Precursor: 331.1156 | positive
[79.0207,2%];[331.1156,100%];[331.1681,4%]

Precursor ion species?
[M+Na]+
Candidate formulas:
C14H20ClF3N2 (-1.1 ppm), C16H20O6 (+1.3 ppm), C14H22F2O3S (+2.0 ppm), C15H15F3N4 (+4.9 ppm); 19 CHNOPSFCl formulas within 5 ppm
Formula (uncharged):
C16H20O6
What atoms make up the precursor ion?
C16H20NaO6+
MS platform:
Orbitrap ID-X
Energy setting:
NCE 20
